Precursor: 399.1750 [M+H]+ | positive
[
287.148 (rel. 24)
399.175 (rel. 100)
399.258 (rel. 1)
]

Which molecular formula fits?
C17H21F3N6O2
Resolved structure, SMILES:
N1(CC(=O)Nc2ccon2)CCC(c2nc(C(F)(F)F)n3c2CNCC3)CC1
Which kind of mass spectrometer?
Orbitrap ID-X
CE:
NCE 20%
